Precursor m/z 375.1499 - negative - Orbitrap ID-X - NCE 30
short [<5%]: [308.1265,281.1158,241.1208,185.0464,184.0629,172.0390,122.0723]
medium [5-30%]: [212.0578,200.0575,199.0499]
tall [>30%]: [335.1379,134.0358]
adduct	[M-H]-
formula	C16H18F2N8O
smiles	O=C(Nc1cnn(Cc2nnc3n2CCCC3)c1)c1ccnn1CC(F)F
